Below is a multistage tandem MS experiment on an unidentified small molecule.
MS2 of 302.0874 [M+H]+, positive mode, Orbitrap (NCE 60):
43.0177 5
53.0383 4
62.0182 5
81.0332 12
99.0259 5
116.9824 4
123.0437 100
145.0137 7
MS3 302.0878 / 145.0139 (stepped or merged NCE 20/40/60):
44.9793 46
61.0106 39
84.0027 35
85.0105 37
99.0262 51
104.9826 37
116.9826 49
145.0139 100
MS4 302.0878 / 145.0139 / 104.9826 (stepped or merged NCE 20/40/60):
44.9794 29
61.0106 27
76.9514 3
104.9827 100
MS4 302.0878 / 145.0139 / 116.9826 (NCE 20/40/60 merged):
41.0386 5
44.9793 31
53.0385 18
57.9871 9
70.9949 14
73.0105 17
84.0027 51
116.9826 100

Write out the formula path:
C13H20NO3S2+, minus C7H11NO3 gives C6H9S2+, minus C3H4 gives C3H5S2+
C13H20NO3S2+, minus C7H11NO3 gives C6H9S2+, minus C2H4 gives C4H5S2+
Formula: C13H19NO3S2
Smiles: Cc1cc(C(=O)NCC2(O)CSCCSC2)c(C)o1
